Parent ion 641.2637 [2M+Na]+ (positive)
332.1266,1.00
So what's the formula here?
C19H19NO3
Assigned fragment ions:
332.1266 C19H19NNaO3+
Which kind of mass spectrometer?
Bruker timsTOF Pro 2
Which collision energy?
stepped 20/40/60 eV
CCS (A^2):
253.2
